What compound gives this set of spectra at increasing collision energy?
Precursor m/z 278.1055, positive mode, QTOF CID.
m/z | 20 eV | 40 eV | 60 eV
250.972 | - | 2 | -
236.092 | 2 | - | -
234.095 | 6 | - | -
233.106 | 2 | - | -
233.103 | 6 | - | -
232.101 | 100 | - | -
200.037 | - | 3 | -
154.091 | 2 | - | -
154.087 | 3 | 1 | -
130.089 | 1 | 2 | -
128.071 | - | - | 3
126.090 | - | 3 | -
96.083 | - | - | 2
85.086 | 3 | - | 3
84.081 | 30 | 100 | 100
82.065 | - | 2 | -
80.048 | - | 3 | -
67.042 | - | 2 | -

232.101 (C10H18NO3S+) is most intense at low collision energy but is overtaken by 84.081 (C5H10N+) at high collision energy.
Which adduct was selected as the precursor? [M+H]+. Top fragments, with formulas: 232.101 C10H18NO3S+; 84.081 C5H10N+. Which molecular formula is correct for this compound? C11H19NO5S. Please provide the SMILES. CC(C)S(=O)(=O)CC(=O)N1CCCC1(C)C(=O)O.
